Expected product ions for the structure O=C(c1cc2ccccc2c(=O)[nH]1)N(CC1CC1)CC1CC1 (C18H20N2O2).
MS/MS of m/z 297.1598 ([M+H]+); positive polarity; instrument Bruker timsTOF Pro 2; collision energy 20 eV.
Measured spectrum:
144.045,4 <C9H6NO+>|171.055,4 <C10H7N2O+>|172.039,44 <C10H6NO2+>|183.055,3 <C11H7N2O+>|189.067,20 <C10H9N2O2+>|201.066,11 <C11H9N2O2+>|213.066,6 <C12H9N2O2+>|225.103,20 <C14H13N2O+>|226.086,6 <C14H12NO2+>|243.113,100 <C14H15N2O2+>|255.111,6 <C15H15N2O2+>|297.160,19 <C18H21N2O2+>
Collision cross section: 254.1
